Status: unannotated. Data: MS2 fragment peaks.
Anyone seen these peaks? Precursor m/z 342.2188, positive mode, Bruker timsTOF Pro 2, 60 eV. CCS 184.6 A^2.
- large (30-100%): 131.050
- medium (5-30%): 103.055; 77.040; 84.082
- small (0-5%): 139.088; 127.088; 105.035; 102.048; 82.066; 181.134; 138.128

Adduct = [M+H]+
Fragments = 139.088 C7H11N2O+, 131.050 C9H7O+, 103.055 C8H7+, 84.082 C5H10N+, 77.040 C6H5+
Formula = C20H27N3O2
Groups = tertiary amine; urea; benzene ring; piperidine; furan
Smiles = CN(Cc1cc2ccccc2o1)C(=O)NC1CCN(CC2CC2)CC1
